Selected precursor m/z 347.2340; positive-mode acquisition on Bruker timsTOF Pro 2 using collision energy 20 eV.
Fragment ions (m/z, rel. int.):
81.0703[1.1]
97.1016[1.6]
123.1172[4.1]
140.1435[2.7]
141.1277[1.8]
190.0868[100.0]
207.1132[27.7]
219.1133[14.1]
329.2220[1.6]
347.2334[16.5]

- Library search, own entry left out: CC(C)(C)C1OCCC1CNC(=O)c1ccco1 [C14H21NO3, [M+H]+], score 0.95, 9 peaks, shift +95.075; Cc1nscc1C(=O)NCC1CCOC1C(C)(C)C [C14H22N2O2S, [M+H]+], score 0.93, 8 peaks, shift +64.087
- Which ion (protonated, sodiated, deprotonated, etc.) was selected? [M+H]+
- Top-ranked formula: C20H30N2O3
- Which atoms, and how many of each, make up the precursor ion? C20H31N2O3+
- Write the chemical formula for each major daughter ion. 219.1133 C12H15N2O2+; 207.1132 C11H15N2O2+; 190.0868 C11H12NO2+; 123.1172 C9H15+
- Proposed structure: CC(C)NC(=O)c1ccc(C(=O)NCC2CCOC2C(C)(C)C)cc1
- Identity: N1-{[(2S,3R)-2-tert-butyloxolan-3-yl]methyl}-N4-(propan-2-yl)benzene-1,4-dicarboxamide
